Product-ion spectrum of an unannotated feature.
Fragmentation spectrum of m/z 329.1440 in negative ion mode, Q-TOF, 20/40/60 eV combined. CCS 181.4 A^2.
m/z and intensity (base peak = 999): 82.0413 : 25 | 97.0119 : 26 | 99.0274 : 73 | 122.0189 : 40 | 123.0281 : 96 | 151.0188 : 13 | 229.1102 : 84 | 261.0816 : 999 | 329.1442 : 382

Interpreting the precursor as [M-H]- gives M = 329.1440 + 1.0073, i.e. 330.1513 Da.
A 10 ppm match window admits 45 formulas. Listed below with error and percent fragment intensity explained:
C17H22N4OS -0.5 ppm, 100%
C12H22F4N4S +3.5 ppm, 100%
C16H26O5S +3.6 ppm, 99%
C10H19FN10S +4.2 ppm, 100%
Product-ion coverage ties C17H22N4OS with C12H22F4N4S; formula assigned as C17H22N4OS (-0.5 ppm, RDBE 9).
With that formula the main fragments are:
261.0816 C12H13N4OS-, loss of C5H8
229.1102 C12H13N4O-, loss of C5H8S
123.0281 C7H7S-, loss of C10H14N4O
122.0189 C7H6S-, loss of C10H15N4O
99.0274 C5H7S-, loss of C12H14N4O
Substructures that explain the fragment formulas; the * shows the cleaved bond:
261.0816 *Sc1ccc(C)cc1C(=O)NCc1ncnn1C
229.1102 *c1ccc(C)cc1C(=O)NCc1ncnn1C
123.0281 *Sc1ccc(C)cc1*
122.0189 *Sc1ccc(C)cc1*
The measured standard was 2-(cyclopentylsulfanyl)-5-methyl-N-[(1-methyl-1H-1,2,4-triazol-5-yl)methyl]benzamide (C17H22N4OS), SMILES c1(SC2CCCC2)ccc(C)cc1C(=O)NCc1ncnn1C.
